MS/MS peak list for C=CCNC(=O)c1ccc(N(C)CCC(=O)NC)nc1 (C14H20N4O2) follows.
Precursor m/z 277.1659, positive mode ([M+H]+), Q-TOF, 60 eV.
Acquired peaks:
s [over 30%]: [78.0337 [C5H4N+],80.0495 [C5H6N+],119.0610 [C7H7N2+],120.0685 [C7H8N2+],146.0718 [C8H8N3+]]
m [5 to 30%]: [84.0445 [C4H6NO+],86.0600 [C4H8NO+],92.0488 [C6H6N+],93.0447 [C5H5N2+],93.0554,94.0646,106.0288 [C6H4NO+],106.0652 [C7H8N+],107.0607 [C6H7N2+],108.0680 [C6H8N2+],121.0407 [C6H5N2O+],134.0711 [C7H8N3+],135.0554 [C7H7N2O+],147.0548 [C8H7N2O+],149.0714 [C8H9N2O+]]
